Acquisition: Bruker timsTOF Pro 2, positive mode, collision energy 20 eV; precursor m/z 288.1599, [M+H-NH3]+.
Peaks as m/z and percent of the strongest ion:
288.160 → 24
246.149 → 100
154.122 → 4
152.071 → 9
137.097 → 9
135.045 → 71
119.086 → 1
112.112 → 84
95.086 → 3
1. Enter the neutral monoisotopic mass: 304.1787
2. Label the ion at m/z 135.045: C8H7O2+
3. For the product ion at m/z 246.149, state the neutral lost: C2H2O
4. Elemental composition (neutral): C17H24N2O3
5. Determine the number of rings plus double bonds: 7
6. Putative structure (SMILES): Cc1ccc(O)c(C(=O)NC(CC(N)=O)C2CCCCC2)c1
